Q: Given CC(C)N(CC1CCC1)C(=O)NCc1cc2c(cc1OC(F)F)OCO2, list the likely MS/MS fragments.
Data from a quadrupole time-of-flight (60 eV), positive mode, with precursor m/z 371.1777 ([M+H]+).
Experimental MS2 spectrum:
abundant [>30%]: 151.040, 153.035 [C8H6FO2+] | less abundant [5-30%]: 77.039 [C6H5+], 95.029, 97.045, 121.029 [C7H5O2+], 201.036 [C9H7F2O3+] | low abundance [<5%]: 69.070 [C5H9+], 93.034 [C6H5O+], 123.024 [C7H4FO+], 123.045, 135.044 [C8H7O2+]
Ion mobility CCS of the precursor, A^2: 184.7
